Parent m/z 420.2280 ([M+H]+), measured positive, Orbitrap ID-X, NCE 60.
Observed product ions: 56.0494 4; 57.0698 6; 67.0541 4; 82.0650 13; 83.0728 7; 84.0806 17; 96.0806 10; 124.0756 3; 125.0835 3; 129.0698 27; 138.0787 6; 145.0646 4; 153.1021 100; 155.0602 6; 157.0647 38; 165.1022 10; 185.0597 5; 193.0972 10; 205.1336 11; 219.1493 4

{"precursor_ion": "C25H30N3O3+", "fragments": "157.0647 C11H9O+; 153.1021 C8H13N2O+; 129.0698 C10H9+", "formula": "C25H29N3O3", "rdbe": "13", "groups": "amide; benzene ring; piperidine", "smiles": "CC(C)(C)c1ccc(=O)n(C2CCN(C(=O)COc3ccc4ccccc4c3)CC2)n1"}
